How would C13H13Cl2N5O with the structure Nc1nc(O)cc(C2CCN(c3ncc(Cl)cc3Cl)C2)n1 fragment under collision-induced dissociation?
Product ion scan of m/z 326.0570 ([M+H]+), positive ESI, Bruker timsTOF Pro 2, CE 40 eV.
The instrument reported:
82.0654 5
94.0652 10
109.0763 6 C6H9N2+
110.0601 24
122.0602 61
135.0556 10 C7H7N2O+
152.0818 89 C7H10N3O+
164.0822 58 C8H10N3O+
174.9827 100 C6H5Cl2N2+
239.0140 12
241.0300 7
264.9935 9
267.0083 16
324.0408 7
